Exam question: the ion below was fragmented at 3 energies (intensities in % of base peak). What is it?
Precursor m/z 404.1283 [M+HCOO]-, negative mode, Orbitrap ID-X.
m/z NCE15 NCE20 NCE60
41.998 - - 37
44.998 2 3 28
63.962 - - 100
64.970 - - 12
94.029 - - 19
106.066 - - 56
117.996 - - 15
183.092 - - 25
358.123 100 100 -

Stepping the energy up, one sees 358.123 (C18H20N3O3S-) lose its lead to 63.962 (O2S-).
Question: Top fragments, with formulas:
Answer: 358.123 C18H20N3O3S-; 183.092 C12H11N2-; 117.996 C3H4NO2S-; 106.066 C7H8N-; 64.970 HO2S-; 63.962 O2S-; 41.998 CNO-
Question: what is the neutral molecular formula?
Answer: C18H21N3O3S
Question: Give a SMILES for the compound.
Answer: CN(c1ccccc1)c1ccc(C(=O)NC2CCS(=O)(=O)CC2)cn1
